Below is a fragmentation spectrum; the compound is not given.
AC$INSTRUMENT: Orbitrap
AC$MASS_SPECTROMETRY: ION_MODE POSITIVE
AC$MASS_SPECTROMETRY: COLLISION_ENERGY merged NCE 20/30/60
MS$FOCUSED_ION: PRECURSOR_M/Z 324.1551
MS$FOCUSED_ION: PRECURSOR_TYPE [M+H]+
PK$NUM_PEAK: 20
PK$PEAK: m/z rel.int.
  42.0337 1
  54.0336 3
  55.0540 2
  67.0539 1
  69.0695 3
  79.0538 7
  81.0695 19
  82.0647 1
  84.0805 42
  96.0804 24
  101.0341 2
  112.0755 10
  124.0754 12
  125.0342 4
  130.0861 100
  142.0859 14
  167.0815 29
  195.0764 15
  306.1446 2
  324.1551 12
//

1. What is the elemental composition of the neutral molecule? C15H21N3O5
2. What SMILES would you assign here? CC1(C(=O)O)CCN(C(=O)C2CCC3(CC2)NC(=O)NC3=O)C1
